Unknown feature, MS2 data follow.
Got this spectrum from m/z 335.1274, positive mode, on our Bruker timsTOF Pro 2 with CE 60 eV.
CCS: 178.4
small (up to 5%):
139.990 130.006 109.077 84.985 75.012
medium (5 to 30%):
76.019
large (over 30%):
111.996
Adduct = [M+H]+
Formula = C16H19ClN4O2
Smiles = CC(C)c1nc(C2CCCN(C(=O)c3ccc(Cl)cn3)C2)no1
Name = 5-chloro-2-{3-[5-(propan-2-yl)-1,2,4-oxadiazol-3-yl]piperidine-1-carbonyl}pyridine
